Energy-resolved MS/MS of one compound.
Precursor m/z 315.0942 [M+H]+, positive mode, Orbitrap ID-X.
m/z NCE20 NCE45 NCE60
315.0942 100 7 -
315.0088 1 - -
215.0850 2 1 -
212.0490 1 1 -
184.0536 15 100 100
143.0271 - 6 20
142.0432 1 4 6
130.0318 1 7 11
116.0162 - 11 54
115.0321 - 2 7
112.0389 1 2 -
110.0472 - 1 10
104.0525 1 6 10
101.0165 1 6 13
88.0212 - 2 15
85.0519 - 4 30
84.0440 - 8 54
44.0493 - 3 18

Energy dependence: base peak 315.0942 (C12H19N4O2S2+) at low CE -> 184.0536 (C7H10N3OS+) at high CE.
1. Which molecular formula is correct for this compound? C12H18N4O2S2
2. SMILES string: c1(N2CCOC(C(=O)N3CCSCC3)C2)nc(C)ns1
